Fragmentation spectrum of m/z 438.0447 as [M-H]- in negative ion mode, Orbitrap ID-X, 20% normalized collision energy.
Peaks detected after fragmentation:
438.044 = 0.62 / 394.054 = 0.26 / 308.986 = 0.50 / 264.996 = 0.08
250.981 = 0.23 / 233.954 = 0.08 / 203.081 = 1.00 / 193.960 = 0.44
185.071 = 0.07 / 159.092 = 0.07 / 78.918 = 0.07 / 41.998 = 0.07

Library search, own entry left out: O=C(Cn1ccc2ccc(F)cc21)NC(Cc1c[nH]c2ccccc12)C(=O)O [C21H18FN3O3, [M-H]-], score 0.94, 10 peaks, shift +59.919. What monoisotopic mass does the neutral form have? 439.0532. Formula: C21H18BrN3O3. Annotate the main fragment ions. 394.054 C20H17BrN3O-, 308.986 C12H10BrN2O3-, 250.981 C10H8BrN2O-, 203.081 C11H11N2O2-, 193.960 C8H5BrN-. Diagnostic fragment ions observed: 78.918 = bromide, 41.998 = cyanate. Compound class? Organic acids and derivatives > Carboxylic acids and derivatives. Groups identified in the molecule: carboxylic acid; amide; benzene ring; indole; aryl bromide. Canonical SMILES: O=C(Cn1ccc2c(Br)cccc21)NC(Cc1c[nH]c2ccccc12)C(=O)O.
